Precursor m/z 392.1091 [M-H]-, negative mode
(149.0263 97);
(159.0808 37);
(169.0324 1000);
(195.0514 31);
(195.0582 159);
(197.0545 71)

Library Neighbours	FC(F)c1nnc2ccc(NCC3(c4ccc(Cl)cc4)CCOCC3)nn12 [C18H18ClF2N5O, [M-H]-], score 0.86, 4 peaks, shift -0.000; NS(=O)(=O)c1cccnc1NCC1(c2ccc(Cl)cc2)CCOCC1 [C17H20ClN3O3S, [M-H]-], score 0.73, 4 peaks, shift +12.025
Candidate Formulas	C13H23F3NO7P (-0.1 ppm), C18H18ClF2N5O (-1.1 ppm), C12H26Cl2FN5O2S (-1.2 ppm), C12H19F4N3O7 (+1.2 ppm), C21H22ClF2NS (+8.7 ppm); 145 CHNOPSFCl formulas within 10 ppm
Formula	C18H18ClF2N5O
Fragments	195.0582 C11H12ClO-; 169.0324 C6H3F2N4-; 159.0808 C11H11O-; 149.0263 C6H2FN4-
Smiles	FC(F)c1nnc2ccc(NCC3(c4cccc(Cl)c4)CCOCC3)nn12
Name	N-{[4-(3-chlorophenyl)oxan-4-yl]methyl}-3-(difluoromethyl)-[1,2,4]triazolo[4,3-b]pyridazin-6-amine
Instrument	Bruker timsTOF Pro 2
Collision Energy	40 eV
Ccs	193.9
